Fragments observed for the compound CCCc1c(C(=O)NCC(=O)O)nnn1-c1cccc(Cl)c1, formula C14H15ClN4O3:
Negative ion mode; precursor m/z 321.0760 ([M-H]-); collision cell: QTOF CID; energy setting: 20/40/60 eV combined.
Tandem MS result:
100.0041 [999] "C3H2NO3-"
126.0118 [293]
192.0589 [808]
220.0652 [264] "C11H11ClN3-"
221.0849 [227]
249.0814 [169]
277.0864 [166] "C13H14ClN4O-"
321.0779 [553] "C14H14ClN4O3-"
CCS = 174.4
